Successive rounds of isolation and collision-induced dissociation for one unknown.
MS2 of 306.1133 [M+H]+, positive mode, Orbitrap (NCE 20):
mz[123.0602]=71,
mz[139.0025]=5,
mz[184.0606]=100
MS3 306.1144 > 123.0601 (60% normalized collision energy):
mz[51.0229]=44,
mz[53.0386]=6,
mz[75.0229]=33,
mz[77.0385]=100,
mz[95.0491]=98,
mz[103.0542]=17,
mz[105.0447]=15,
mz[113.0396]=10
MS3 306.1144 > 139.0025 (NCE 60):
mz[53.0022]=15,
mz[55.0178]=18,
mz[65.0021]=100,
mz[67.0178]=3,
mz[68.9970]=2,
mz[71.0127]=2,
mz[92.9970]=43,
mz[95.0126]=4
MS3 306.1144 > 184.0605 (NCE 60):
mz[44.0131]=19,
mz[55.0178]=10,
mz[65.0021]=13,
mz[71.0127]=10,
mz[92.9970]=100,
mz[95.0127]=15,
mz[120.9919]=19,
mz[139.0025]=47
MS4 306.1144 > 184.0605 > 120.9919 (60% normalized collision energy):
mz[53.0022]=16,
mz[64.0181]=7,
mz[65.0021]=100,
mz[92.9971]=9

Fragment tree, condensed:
C16H17FNO4+ -(C8H9NO4)-> C8H8F+
C16H17FNO4+ -(C10H14FN)-> C6H3O4+
C16H17FNO4+ -(C8H7F)-> C8H10NO4+ -(C2H9NO)-> C6HO3+
Formula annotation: C16H16FNO4. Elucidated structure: CCN(C(=O)c1cc(C(=O)O)co1)C(C)c1ccc(F)cc1.
